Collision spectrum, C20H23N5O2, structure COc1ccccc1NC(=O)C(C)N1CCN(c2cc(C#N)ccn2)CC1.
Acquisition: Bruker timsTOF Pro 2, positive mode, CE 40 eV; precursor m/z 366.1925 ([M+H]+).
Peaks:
m/z | norm. int.
---: | ---:
103.0309 | 0.042
146.0724 | 0.501
172.0882 | 1.000
186.0881 | 0.025
215.1300 | 0.387
